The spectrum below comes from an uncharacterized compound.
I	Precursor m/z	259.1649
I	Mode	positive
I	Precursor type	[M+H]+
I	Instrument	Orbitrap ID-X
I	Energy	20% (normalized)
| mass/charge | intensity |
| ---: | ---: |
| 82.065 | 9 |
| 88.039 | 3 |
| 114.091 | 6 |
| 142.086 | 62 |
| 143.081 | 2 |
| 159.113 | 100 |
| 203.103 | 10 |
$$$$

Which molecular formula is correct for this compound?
C12H22N2O4
What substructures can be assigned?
ester; methoxy; primary amine; carbamate; piperidine
Top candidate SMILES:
CC(C)(C)OC(=O)N1CCC(N)CC1C(=O)OC
